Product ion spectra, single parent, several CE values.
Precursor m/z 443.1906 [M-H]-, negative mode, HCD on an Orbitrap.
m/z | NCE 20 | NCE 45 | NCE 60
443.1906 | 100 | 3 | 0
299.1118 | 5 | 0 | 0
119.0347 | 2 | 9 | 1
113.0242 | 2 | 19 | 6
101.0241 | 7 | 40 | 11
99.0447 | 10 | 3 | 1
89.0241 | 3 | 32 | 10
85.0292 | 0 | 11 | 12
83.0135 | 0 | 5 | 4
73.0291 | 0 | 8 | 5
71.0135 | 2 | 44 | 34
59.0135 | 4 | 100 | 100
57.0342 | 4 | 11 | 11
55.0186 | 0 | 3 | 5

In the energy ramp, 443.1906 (C21H31O10-) starts as the base peak and 59.0135 (C2H3O2-) ends as it.
- Identify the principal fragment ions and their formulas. 113.0242 C5H5O3-; 101.0241 C4H5O3-; 89.0241 C3H5O3-; 85.0292 C4H5O2-; 71.0135 C3H3O2-; 59.0135 C2H3O2-; 57.0342 C3H5O-
- Determine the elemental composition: C21H32O10
- Anyone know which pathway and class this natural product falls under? Terpenoids / Apocarotenoids
- Inferred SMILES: C(=CC(C)=CC(=O)O)C1(O)C2(C)COC1(C)CC(OC1OC(CO)C(O)C(O)C1O)C2
